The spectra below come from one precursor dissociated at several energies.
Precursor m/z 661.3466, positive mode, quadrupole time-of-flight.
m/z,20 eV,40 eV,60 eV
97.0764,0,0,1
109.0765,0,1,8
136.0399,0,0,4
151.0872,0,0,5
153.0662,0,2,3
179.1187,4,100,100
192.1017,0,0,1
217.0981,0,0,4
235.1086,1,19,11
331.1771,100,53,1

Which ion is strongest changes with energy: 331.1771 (C17H23N4O3+) at the low end, 179.1187 (C10H15N2O+) at the high end.
Precursor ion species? [2M+H]+
Provide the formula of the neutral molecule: C17H22N4O3
Which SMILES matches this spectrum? O=c1cc(C(=O)NC2CCCOC2c2cnn(CC)c2)ccn1C
